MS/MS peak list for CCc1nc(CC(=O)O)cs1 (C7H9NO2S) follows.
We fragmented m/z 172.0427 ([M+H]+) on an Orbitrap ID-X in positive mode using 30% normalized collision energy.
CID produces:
[70.9947:152] / [126.0369:1000] / [144.0476:126] / [172.0427:24]
